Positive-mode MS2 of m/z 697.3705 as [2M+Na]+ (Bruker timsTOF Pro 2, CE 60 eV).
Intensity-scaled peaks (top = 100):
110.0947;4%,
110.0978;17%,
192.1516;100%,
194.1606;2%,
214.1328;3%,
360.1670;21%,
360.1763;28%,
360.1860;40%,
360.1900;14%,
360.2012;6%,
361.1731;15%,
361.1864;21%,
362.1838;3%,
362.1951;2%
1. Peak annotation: 214.1328 C13H16N3+; 110.0978 C7H12N+; 110.0947 C5H13NNa+
2. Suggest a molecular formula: C19H23N5O
3. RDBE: 11
4. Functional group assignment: tertiary amine, benzene ring, pyrrolidine, pyrazole
5. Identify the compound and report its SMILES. Cc1cnn(CC2CCCN2C(C)c2nnc(-c3ccccc3)o2)c1
